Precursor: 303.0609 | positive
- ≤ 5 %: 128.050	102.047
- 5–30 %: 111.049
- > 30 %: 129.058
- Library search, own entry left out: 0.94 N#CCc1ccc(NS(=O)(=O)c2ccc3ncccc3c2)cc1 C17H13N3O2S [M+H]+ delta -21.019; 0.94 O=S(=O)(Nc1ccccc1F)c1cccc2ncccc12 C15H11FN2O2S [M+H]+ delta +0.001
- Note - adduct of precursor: [M+H]+
- Exact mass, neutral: 302.0525
- Deduce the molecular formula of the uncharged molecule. C15H11FN2O2S
- Annotate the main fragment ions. 128.050 C9H6N+
- how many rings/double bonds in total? 11
- Structure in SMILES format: O=S(=O)(Nc1cccc(F)c1)c1ccc2ncccc2c1
- Name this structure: N-(3-fluorophenyl)quinoline-6-sulfonamide
- Instrument: Bruker timsTOF Pro 2
- Which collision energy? 40 eV
- Collision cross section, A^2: 169.1
